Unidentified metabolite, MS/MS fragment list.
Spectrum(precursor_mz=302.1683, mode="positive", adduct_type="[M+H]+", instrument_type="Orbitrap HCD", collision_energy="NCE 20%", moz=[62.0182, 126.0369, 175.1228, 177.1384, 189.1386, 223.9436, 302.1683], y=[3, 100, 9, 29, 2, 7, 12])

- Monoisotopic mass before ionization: 301.1613
- Assign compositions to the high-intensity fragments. 177.1384 C11H17N2+; 175.1228 C11H15N2+; 126.0369 C6H8NS+
- How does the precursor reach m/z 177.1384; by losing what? C6H7NS
- Formula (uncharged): C17H23N3S
- RDB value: 8
- What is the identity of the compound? 1-benzyl-4-[(2,4-dimethyl-1,3-thiazol-5-yl)methyl]piperazine
- Predicted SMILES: Cc1nc(C)c(CN2CCN(Cc3ccccc3)CC2)s1
